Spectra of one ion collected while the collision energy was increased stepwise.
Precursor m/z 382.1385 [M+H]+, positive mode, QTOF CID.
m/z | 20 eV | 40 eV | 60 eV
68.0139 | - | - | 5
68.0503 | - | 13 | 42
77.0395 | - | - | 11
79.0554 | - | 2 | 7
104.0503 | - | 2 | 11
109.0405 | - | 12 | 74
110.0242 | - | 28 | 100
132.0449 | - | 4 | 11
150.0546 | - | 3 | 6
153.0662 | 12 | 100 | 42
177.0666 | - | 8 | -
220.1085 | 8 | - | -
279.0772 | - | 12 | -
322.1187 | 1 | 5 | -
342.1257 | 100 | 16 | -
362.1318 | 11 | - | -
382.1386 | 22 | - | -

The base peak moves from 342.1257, C18H17FN3O3+, at the lowest energy to 110.0242, C5H4NO2+, at the highest.
{"fragments": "362.1318 C18H18F2N3O3+, 342.1257 C18H17FN3O3+, 279.0772 C16H11N2O3+, 153.0662 C7H9N2O2+, 132.0449 C8H6NO+, 110.0242 C5H4NO2+, 68.0503 C4H6N+", "formula": "C18H18F3N3O3", "smiles": "O=C(NCCOc1ccc(C(F)(F)F)cc1)c1ncoc1C1C2CNC1C2"}
